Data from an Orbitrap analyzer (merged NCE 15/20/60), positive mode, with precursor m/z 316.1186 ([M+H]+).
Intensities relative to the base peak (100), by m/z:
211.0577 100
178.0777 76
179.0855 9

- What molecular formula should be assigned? C18H21NS2
- What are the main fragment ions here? 211.0577 C14H11S+, 179.0855 C14H11+, 178.0777 C14H10+
- Substructure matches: tertiary amine, thioether, benzene ring
- Top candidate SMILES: CN(C)CCSC1c2ccccc2CSc2ccccc21
